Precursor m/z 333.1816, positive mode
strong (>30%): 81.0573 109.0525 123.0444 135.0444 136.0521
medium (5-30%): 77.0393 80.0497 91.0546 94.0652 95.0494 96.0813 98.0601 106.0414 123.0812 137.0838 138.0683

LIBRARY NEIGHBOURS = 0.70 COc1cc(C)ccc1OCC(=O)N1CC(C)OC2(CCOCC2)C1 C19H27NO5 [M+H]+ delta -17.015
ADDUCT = [M+H]+
NEUTRAL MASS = 332.1736
FORMULA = C18H24N2O4
NAME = (4aR,7aS)-1-[2-(2-methoxy-4-methylphenoxy)acetyl]-6-methyl-octahydro-1H-pyrrolo[3,4-b]pyridin-5-one
SMILES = COc1cc(C)ccc1OCC(=O)N1CCCC2C(=O)N(C)CC21
INSTRUMENT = Bruker timsTOF Pro 2
COLLISION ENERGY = 60 eV
CCS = 183.6
